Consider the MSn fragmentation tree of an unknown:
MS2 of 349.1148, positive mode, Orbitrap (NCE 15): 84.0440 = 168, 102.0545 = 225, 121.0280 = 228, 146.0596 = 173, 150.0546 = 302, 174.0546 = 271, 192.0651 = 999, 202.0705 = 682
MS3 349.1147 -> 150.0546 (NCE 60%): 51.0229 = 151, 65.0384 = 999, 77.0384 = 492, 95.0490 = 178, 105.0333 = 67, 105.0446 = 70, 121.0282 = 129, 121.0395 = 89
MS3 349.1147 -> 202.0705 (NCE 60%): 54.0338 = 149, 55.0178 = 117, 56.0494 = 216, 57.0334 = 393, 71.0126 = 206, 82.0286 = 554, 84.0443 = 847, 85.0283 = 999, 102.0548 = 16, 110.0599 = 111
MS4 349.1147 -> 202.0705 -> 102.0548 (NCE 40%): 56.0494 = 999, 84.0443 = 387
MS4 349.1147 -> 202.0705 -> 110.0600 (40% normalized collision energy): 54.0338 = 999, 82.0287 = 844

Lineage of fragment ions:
C15H17N4O6+ -(C7H9N3O4)-> C8H8NO2+
C15H17N4O6+ -(C7H5N3O)-> C8H12NO5+ -(C4H4O3)-> C4H8NO2+
C15H17N4O6+ -(C7H5N3O)-> C8H12NO5+ -(C2H4O4)-> C6H8NO+
{"adduct": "[M+H]+", "formula": "C15H16N4O6", "smiles": "O=C(O)CCC(NC(=O)CCn1nnc2ccccc2c1=O)C(=O)O"}
